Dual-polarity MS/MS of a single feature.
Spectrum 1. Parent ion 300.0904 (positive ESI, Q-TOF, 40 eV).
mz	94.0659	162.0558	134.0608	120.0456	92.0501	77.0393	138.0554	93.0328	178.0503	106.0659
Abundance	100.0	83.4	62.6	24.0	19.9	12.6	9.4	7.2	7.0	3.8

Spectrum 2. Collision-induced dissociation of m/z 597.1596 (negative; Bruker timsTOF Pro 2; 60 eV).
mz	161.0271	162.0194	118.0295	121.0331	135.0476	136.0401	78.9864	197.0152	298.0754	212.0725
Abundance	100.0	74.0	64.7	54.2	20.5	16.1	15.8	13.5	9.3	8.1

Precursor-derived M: 299.0831 from 300.0904 as [M+H]+, 299.0834 from 597.1596 as [2M-H]-.
Q: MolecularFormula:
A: C13H17NO5S
Q: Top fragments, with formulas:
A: from the [M+H]+ precursor, 162.0558 C9H8NO2+; 134.0608 C8H8NO+; 120.0456 C7H6NO+; 94.0659 C6H8N+; 92.0501 C6H6N+
Q: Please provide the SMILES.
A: O=S(=O)(CC(=O)Nc1cccc(C(=O)O)c1)C(C)(C)C
